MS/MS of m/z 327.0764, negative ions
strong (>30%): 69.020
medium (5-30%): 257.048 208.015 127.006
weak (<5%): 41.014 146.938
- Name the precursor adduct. [M-H]-
- Which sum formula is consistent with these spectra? C15H13ClN6O
- Determine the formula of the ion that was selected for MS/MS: C15H12ClN6O-
- Deduced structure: O=C(Nc1ccc(Cl)cn1)C(Cc1ccccc1)n1cnnn1
- Which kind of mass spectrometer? Orbitrap ID-X
- Energy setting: 30% (normalized)
